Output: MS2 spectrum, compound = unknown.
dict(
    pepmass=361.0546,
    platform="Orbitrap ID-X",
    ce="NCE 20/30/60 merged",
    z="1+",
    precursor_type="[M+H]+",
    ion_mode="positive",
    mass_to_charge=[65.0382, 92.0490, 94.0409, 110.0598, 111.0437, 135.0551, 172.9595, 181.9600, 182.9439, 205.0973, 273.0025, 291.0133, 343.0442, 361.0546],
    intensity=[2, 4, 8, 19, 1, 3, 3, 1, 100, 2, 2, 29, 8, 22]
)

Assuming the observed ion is [M+H]+, M is 361.0546 - 1.0073 = 360.0473 Da.
Elemental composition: C17H17BrN2O2, 0.0 ppm, RDBE 10.
Sub-formulas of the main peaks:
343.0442 C17H16BrN2O+, loss of water (H2O)
291.0133 C13H12BrN2O+, loss of C4H6O
182.9439 C7H4BrO+, loss of C10H14N2O
135.0551 C7H7N2O+, loss of C10H11BrO
92.0490 C6H6N+, loss of C11H12BrNO2
Substructures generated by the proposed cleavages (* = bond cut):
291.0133 *Nc1cccc(NC(=O)c2ccccc2Br)c1
182.9439 *C(=O)c1ccccc1Br
Everything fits CCCC(=O)Nc1cccc(NC(=O)c2ccccc2Br)c1, a C17H17BrN2O2 molecule.
